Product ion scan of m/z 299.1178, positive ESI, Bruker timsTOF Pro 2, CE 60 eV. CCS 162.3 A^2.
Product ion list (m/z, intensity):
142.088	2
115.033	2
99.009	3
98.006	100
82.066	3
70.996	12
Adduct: [M+H]+
Neutral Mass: 298.1100
Fragments: 98.006 C4H4NS+
Formula: C12H18N4O3S
Smiles: COC(=O)N1CCCC(NC(=O)NCc2cscn2)C1
